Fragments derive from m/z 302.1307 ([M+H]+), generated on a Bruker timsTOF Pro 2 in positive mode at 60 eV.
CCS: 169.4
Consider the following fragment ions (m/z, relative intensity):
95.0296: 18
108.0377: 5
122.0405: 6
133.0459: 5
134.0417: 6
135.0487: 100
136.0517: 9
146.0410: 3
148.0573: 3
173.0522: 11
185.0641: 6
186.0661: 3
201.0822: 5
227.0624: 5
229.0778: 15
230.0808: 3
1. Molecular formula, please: C16H16FN3O2
2. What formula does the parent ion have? C16H17FN3O2+
3. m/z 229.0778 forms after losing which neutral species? C3H7NO
4. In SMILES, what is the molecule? O=C(c1nn(-c2ccccc2F)c2c1CCC2)N1CC(O)C1
